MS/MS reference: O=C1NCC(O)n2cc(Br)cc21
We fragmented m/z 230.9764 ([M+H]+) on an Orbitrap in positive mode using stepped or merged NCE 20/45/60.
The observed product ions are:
67.041 ... 8 = C4H5N+
83.036 ... 18
134.047 ... 17 = C7H6N2O+
171.939 ... 59 = C5H3BrNO+
212.966 ... 12 = C7H6BrN2O+
230.977 ... 100 = C7H8BrN2O2+
